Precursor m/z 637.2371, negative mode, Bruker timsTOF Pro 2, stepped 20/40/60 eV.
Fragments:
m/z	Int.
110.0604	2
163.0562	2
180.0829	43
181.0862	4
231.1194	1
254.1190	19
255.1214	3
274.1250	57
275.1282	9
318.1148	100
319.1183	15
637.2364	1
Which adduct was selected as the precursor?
[2M-H]-
From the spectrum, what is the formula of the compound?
C17H18FNO4
Inferred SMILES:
Cc1cc(CNC(=O)C(C)Cc2cccc(F)c2)oc1C(=O)O
